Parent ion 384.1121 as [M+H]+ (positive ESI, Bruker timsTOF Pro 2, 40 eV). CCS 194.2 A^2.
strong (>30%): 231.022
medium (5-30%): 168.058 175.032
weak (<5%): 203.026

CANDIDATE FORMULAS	C20H18ClN3O3 (+3.0 ppm), C18H14FN5O4 (+4.8 ppm), C11H17F3N7O3P (-9.0 ppm); 139 CHNOPSFCl formulas within 10 ppm
FORMULA	C20H18ClN3O3
SMILES	O=C(c1ccc(Oc2cccc(Cl)c2)cc1)N1CCCCC1c1ncon1
